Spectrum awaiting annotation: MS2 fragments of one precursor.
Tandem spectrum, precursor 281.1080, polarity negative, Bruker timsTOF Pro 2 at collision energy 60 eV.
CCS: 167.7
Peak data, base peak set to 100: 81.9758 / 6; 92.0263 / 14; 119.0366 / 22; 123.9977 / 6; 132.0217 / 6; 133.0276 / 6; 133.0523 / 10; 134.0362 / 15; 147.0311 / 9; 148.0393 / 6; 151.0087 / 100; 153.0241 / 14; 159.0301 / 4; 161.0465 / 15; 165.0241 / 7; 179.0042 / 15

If [M-H]- is correct, the neutral compound is 281.1080 + 1.0073 = 282.1153 Da.
Mass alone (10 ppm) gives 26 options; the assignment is C12H18N4O2S, error +0.8 ppm, RDBE 6.
My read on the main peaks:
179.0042 C6H3N4OS-, loss of C6H14O
161.0465 C7H5N4O-, loss of C5H12OS
153.0241 C5H5N4S-, loss of C7H12O2
151.0087 C5H3N4S-, loss of C7H14O2
147.0311 C6H3N4O-, loss of C6H14OS
134.0362 C6H4N3O-, loss of C6H13NOS
133.0523 C6H5N4-, loss of C6H12O2S
119.0366 C5H3N4-, loss of C7H14O2S
92.0263 C4H2N3-, loss of C8H15NO2S
Structural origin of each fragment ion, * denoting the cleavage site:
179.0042 *Nc1ncnc2c1NC(=O)CS2
Structure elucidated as CCC(O)(CC)CNc1ncnc2c1NC(=O)CS2; its formula is C12H18N4O2S.
